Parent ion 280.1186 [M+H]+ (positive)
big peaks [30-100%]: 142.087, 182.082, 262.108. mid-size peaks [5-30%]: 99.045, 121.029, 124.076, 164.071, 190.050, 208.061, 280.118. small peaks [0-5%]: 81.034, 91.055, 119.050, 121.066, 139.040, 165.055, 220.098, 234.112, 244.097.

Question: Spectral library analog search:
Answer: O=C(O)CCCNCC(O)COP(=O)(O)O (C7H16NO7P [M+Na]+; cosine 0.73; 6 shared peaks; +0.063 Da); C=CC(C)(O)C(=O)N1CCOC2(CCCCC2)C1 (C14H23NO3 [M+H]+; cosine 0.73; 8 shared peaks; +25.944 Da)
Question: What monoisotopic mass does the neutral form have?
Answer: 279.1107
Question: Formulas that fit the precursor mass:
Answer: C14H17NO5 (+2.3 ppm), C12H19F2NO2S (+3.1 ppm), C9H17F4NO4 (+7.0 ppm); 19 CHNOPSFCl formulas within 10 ppm
Question: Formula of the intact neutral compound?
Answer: C14H17NO5
Question: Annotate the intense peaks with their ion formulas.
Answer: 262.108 C14H16NO4+, 208.061 C10H10NO4+, 182.082 C9H12NO3+, 142.087 C7H12NO2+, 121.029 C7H5O2+
Question: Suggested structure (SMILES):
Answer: O=C(O)c1ccc(OCCNC(=O)C2CC(O)C2)cc1
Question: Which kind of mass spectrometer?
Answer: Bruker timsTOF Pro 2
Question: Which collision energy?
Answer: 20 eV
Question: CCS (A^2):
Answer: 169.9
